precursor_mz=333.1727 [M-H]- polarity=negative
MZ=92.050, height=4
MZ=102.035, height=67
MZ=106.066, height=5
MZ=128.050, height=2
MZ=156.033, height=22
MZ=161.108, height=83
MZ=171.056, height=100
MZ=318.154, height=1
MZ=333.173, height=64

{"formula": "C20H22N4O", "fragments": "171.056 C10H7N2O-; 161.108 C10H13N2-; 156.033 C9H4N2O-; 106.066 C7H8N-; 102.035 C7H4N-; 92.050 C6H6N-", "smiles": "CC(NC(=O)N1CCN(c2ccccc2)CC1)c1ccc(C#N)cc1", "instrument": "Bruker timsTOF Pro 2", "collision_energy": "20/40/60 eV combined", "ccs": "190.1"}
